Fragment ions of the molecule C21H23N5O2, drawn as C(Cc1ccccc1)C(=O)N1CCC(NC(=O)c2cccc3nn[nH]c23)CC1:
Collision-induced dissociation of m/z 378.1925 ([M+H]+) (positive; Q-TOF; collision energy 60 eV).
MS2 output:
Mz=77.039 | ab=11 / Mz=79.055 | ab=11 / Mz=82.066 | ab=2 / Mz=84.081 | ab=40 / Mz=90.034 | ab=19 / Mz=91.055 | ab=32 / Mz=103.055 | ab=11 / Mz=105.070 | ab=81 / Mz=118.029 | ab=11 / Mz=145.052 | ab=5 / Mz=146.035 | ab=100 / Mz=164.046 | ab=2
CCS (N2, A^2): 193.6
